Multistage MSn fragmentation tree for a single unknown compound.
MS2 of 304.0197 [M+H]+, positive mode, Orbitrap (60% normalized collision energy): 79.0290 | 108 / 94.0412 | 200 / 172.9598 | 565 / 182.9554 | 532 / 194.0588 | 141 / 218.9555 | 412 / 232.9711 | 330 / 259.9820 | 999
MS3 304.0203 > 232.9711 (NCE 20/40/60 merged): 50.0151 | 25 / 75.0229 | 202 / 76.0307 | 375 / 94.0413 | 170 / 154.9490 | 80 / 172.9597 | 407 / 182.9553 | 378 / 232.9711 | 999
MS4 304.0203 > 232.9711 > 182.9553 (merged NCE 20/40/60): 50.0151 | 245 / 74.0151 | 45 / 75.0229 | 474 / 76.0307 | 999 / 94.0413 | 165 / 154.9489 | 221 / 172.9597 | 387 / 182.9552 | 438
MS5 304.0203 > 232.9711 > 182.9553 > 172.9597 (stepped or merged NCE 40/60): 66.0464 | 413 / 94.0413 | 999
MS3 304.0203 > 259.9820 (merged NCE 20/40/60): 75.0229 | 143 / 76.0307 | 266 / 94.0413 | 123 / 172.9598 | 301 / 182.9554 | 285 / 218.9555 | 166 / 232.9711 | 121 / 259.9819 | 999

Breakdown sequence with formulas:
C12H11BrN5+ -(CH4N2)-> C11H7BrN3+
FORMULA: C12H10BrN5
SMILES: CNc1ncnc2c1cnn2-c1cccc(Br)c1
